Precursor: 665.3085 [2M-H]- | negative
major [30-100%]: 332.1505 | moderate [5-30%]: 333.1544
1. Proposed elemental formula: C18H23NO5
2. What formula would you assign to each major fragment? 332.1505 C18H22NO5-
3. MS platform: Bruker timsTOF Pro 2
4. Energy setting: 20 eV
5. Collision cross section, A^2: 251.0
